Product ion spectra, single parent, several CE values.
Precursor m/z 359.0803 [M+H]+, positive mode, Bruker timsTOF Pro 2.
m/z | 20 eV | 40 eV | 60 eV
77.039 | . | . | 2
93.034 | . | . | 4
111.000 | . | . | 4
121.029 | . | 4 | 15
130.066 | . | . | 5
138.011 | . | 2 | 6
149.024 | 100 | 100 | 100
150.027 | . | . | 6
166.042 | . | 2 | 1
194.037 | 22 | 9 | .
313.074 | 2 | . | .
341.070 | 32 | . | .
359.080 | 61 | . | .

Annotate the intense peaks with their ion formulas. 341.070 C18H14ClN2O3+; 194.037 C10H9ClNO+; 149.024 C8H5O3+; 121.029 C7H5O2+
Formula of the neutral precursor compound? C18H15ClN2O4
Please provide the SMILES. O=C(NC1CCN(c2ccc(Cl)cc2)C1=O)c1cccc2c1OCO2
